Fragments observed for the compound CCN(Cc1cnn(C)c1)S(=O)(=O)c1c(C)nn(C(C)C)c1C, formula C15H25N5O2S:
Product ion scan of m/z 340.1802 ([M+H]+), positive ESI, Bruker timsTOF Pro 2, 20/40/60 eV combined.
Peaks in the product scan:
340.181/100
159.023/84
201.069/50
95.061/47
124.087/30
298.134/17
216.081/15
202.067/13
204.080/9
258.128/8
244.112/5
97.076/5
246.128/4
111.056/3
CCS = 174.6
